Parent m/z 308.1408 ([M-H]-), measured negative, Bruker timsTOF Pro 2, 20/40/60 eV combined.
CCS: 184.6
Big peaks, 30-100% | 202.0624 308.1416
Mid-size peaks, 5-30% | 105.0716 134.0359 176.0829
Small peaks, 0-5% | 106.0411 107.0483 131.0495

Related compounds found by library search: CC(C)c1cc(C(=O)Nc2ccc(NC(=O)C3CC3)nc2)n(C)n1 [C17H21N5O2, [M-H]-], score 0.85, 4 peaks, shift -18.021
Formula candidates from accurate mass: C18H19N3O2 (+1.1 ppm), C15H20FN3O3 (-2.6 ppm), C12H21F2N3O4 (-6.3 ppm); 27 CHNOPSFCl formulas within 10 ppm
Neutral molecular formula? C18H19N3O2
Top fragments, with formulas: 202.0624 C10H8N3O2-; 134.0359 C6H4N3O-; 105.0716 C8H9-
Known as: N-{5-[2-(2-methylphenyl)acetamido]pyridin-2-yl}cyclopropanecarboxamide
Proposed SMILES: c1(CC(=O)Nc2ccc(NC(=O)C3CC3)nc2)ccccc1C
